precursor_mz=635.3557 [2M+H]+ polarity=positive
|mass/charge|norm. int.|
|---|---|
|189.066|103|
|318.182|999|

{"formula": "C17H23N3O3", "rdbe": "8", "name": "N-(3-ethoxycyclobutyl)-2-(hydroxymethyl)-N,1-dimethyl-1H-1,3-benzodiazole-5-carboxamide", "smiles": "n1(C)c(CO)nc2cc(C(=O)N(C)C3CC(OCC)C3)ccc21", "instrument": "Bruker timsTOF Pro 2", "collision_energy": "40 eV", "ccs": "258.9"}
